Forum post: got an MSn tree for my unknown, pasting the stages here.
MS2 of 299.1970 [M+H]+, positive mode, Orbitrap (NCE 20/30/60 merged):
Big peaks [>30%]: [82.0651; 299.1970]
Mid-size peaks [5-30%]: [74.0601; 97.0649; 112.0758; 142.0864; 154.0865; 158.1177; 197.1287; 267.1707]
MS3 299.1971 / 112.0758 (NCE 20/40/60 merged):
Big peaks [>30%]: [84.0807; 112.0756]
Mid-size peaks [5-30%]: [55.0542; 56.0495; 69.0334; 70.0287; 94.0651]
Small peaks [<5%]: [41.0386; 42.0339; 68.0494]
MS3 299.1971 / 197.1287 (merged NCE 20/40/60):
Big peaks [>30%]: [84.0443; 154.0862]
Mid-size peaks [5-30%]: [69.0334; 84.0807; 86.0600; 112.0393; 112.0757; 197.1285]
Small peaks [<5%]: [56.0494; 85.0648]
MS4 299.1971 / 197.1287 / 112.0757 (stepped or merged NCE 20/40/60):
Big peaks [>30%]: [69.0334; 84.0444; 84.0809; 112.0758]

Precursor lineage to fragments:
C15H27N2O4+, minus C9H17NO3 gives C6H10NO+
C15H27N2O4+, minus C5H10O2 gives C10H17N2O2+, minus C4H7NO gives C6H10NO+
{"formula": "C15H26N2O4", "smiles": "CON1CCC(C(=O)N2CCOC(C3CCCO3)C2)CC1"}
